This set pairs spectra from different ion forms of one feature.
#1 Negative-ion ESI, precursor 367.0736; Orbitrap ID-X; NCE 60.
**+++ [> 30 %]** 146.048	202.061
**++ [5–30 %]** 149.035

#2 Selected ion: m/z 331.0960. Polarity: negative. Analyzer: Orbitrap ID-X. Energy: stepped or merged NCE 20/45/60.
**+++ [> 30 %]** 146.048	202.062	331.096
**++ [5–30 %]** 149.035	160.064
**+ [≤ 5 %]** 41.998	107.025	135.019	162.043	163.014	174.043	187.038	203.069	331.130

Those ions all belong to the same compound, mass 332.1042 from 367.0736 as [M+Cl]-; 332.1033 from 331.0960 as [M-H]-.
{"formula": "C16H17ClN4O2", "fragments": "from the [M+Cl]- precursor, 202.061 C10H8N3O2-", "smiles": "CN(Cc1cc(Cl)cn1C)C(=O)c1ccc2[nH]c(=O)n(C)c2c1"}
